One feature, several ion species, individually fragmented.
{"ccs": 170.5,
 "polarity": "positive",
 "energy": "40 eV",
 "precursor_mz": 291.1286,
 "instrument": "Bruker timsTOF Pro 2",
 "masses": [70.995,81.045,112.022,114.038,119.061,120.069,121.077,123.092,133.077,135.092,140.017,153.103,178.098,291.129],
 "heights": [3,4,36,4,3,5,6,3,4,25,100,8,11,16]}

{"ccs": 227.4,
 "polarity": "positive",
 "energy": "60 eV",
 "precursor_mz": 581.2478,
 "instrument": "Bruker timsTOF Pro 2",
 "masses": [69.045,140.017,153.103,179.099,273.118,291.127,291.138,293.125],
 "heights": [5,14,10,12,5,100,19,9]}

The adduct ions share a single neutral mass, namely 290.1213 from 291.1286 as [M+H]+; 290.1203 from 581.2478 as [2M+H]+.
Formula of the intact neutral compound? C14H18N4OS
Main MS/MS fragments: from the [2M+H]+ precursor, 291.127 C14H19N4OS+; 273.118 C14H17N4S+; 140.017 C6H6NOS+; 69.045 C3H5N2+
Write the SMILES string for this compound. n1c(C)sc(C(=O)NCC2CCc3nccn3C2)c1C
